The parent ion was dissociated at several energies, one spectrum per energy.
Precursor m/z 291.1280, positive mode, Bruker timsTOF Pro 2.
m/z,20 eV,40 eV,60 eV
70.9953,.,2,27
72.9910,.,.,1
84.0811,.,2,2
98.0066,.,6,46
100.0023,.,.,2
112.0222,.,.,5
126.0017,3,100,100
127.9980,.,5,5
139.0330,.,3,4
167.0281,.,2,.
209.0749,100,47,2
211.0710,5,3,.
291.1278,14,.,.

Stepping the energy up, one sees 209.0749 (C10H13N2OS+) lose its lead to 126.0017 (C5H4NOS+).
Q: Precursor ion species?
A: [M+H]+
Q: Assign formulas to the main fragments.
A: 209.0749 C10H13N2OS+; 126.0017 C5H4NOS+; 98.0066 C4H4NS+
Q: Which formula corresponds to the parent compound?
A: C14H18N4OS
Q: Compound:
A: 4-methyl-5-{2-[(4-methyl-1H-pyrazol-1-yl)methyl]pyrrolidine-1-carbonyl}-1,3-thiazole
Q: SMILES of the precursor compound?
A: Cc1cnn(CC2CCCN2C(=O)c2scnc2C)c1
